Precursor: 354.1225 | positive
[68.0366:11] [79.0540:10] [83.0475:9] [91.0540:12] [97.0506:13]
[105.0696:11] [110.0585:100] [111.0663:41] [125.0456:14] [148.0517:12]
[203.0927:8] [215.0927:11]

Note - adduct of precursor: [M+H]+. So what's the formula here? C14H19N5O4S. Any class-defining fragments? 91.0540 = benzyl/tropylium. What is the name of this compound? Gefapixant. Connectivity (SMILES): COc1cc(C(C)C)c(Oc2cnc(N)nc2N)cc1S(N)(=O)=O. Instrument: Orbitrap ID-X. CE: NCE 60.
